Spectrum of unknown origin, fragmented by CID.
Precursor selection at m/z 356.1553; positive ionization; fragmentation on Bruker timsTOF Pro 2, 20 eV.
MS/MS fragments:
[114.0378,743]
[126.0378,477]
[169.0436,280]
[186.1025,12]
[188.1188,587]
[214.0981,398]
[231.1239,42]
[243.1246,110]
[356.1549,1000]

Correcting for [M+H]+, the parent compound comes out at 356.1553 - 1.0073 = 355.1480 Da.
58 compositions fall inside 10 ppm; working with C18H21N5OS (+3.8 ppm; RDBE 11).
Explaining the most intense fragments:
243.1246 C13H15N4O+, loss of C5H7NS
231.1239 C12H15N4O+, loss of C6H7NS
214.0981 C12H12N3O+, loss of C6H10N2S
188.1188 C11H14N3+, loss of C7H8N2OS
169.0436 C7H9N2OS+, loss of C11H13N3
126.0378 C6H8NS+, loss of C12H14N4O
114.0378 C5H8NS+, loss of C13H14N4O
The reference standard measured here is 4-(2-cyanophenyl)-N-[(2,4-dimethyl-1,3-thiazol-5-yl)methyl]piperazine-1-carboxamide, C18H21N5OS, n1c(C)sc(CNC(=O)N2CCN(c3ccccc3C#N)CC2)c1C.
